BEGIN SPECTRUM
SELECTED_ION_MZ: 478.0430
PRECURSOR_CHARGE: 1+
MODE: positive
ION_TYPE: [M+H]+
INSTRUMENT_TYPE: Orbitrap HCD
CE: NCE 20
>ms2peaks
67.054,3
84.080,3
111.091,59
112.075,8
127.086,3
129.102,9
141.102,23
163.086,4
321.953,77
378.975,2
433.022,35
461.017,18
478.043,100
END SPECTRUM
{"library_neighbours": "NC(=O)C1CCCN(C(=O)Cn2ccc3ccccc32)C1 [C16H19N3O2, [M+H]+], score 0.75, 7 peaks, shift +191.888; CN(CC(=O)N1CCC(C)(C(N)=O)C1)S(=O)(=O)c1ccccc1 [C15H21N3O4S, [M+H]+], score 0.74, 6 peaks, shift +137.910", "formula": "C20H20BrN3O4S", "diagnostic_ions": "84.080 = tetrahydropyridinium (piperidine type)", "class": "Organoheterocyclic compounds > Benzothiazines", "groups": "amide; aniline nitrogen; sulfonamide; benzene ring; piperidine; aryl bromide", "smiles": "c1(Br)ccc2c(c1)-c1ccccc1S(=O)(=O)N2CC(=O)N1CCC(C(N)=O)CC1", "name": "1-[(9-BROMO-5,5-DIOXIDO-6H-DIBENZO[C,E][1,2]THIAZIN-6-YL)ACETYL]-4-PIPERIDINECARBOXAMIDE"}
